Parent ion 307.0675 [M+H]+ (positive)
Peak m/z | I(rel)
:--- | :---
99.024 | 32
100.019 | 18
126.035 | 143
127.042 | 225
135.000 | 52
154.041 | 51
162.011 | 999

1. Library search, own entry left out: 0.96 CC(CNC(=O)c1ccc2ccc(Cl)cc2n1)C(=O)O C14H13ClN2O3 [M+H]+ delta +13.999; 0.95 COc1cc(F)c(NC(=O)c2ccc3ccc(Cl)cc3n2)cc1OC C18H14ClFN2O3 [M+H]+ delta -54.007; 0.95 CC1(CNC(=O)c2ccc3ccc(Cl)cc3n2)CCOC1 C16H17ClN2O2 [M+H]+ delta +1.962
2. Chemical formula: C15H15ClN2OS
3. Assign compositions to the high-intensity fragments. 162.011 C9H5ClN+, 127.042 C9H5N+, 126.035 C9H4N+
4. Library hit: 7-chloro-2-(1,4-thiazepane-4-carbonyl)quinoline
5. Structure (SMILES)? O=C(c1ccc2ccc(Cl)cc2n1)N1CCCSCC1
6. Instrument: Bruker timsTOF Pro 2
7. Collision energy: 60 eV
